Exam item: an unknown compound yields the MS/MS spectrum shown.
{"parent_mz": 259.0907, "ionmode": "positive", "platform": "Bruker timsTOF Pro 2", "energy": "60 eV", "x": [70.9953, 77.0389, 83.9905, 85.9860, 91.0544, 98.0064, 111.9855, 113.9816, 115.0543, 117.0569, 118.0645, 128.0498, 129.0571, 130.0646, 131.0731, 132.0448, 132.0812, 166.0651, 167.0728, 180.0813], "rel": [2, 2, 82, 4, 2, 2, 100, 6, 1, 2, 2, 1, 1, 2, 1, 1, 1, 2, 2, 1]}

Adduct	[M+H]+
Formula	C14H14N2OS
Smiles	C=CCCc1ccccc1NC(=O)c1cscn1
Name	N-[2-(but-3-en-1-yl)phenyl]-1,3-thiazole-4-carboxamide
